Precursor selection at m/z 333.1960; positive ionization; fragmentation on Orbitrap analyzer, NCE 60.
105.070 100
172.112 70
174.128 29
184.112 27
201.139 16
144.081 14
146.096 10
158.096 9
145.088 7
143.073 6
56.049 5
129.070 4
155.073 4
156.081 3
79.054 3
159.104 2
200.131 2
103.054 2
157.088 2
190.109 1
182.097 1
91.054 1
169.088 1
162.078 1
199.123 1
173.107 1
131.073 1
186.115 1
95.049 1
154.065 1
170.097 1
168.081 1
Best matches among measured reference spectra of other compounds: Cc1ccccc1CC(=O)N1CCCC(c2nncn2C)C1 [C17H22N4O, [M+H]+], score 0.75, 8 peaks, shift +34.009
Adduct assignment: [M+H]+
Molecule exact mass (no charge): 332.1889
MolecularFormula: C22H24N2O
Major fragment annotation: 174.128 C12H16N+; 172.112 C12H14N+; 105.070 C8H9+
Deduced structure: CCn1cc2c3c(cccc31)CN(C(=O)Cc1ccccc1C)CC2
Exam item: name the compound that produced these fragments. 1-(1-ETHYL-1,3,4,6-TETRAHYDRO-5H-AZEPINO[5,4,3-CD]INDOL-5-YL)-2-(2-METHYLPHENYL)-1-ETHANONE
